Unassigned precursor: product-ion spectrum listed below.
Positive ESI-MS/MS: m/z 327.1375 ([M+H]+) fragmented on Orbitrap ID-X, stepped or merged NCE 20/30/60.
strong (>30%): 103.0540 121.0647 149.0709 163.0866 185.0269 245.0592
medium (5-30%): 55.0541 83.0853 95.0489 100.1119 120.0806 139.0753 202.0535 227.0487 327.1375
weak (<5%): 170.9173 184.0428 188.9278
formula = C15H22N2O4S
class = Benzenoids > Benzene and substituted derivatives > Benzenesulfonamides
groups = alcohol, sulfonamide, urea, benzene ring
name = Hydroxyhexamide
smiles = CC(O)c1ccc(S(=O)(=O)NC(=O)NC2CCCCC2)cc1
